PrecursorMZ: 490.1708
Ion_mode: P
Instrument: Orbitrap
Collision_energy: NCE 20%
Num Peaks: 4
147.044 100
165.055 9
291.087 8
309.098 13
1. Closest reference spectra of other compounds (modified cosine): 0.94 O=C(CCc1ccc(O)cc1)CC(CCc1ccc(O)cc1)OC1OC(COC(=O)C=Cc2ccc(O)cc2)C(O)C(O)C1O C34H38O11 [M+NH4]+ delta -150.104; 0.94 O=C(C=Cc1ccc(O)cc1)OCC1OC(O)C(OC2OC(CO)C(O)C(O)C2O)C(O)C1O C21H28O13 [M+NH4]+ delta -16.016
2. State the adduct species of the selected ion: [M+NH4]+
3. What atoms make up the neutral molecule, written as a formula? C24H24O10
4. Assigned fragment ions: 309.098 C15H17O7+; 291.087 C15H15O6+; 165.055 C9H9O3+; 147.044 C9H7O2+
5. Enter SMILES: O=C(C=Cc1ccc(O)cc1)OCC1OC(OC(=Cc2ccccc2)C(=O)O)C(O)C(O)C1O
